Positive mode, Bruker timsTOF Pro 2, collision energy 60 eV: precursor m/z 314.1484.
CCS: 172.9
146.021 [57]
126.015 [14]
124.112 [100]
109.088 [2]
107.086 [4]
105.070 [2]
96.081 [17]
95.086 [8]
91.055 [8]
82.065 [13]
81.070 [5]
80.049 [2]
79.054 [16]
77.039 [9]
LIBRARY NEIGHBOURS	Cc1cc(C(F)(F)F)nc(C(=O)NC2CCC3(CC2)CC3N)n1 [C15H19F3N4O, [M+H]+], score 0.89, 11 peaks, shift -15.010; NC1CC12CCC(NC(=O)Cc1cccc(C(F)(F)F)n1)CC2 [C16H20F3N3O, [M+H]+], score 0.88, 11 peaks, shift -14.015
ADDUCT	[M+H]+
FORMULA	C15H18F3N3O
PRECURSOR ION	C15H19F3N3O+
SMILES	C1CC(NC(=O)c2cc(C(F)(F)F)ccn2)CCC12CC2N
